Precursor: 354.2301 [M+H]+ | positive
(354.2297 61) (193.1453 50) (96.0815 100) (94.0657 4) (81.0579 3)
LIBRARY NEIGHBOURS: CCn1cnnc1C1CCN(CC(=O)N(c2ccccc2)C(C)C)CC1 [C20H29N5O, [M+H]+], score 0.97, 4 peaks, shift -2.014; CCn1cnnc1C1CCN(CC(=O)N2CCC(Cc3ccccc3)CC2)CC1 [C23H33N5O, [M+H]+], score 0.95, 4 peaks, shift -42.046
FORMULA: C20H27N5O
PRECURSOR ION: C20H28N5O+
RDBE: 10
NAME: 2-[4-(4-ethyl-4H-1,2,4-triazol-3-yl)piperidin-1-yl]-1-(2-methyl-2,3-dihydro-1H-indol-1-yl)ethan-1-one
SMILES: CCn1cnnc1C1CCN(CC(=O)N2c3ccccc3CC2C)CC1
INSTRUMENT: Bruker timsTOF Pro 2
COLLISION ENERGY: stepped 20/40/60 eV
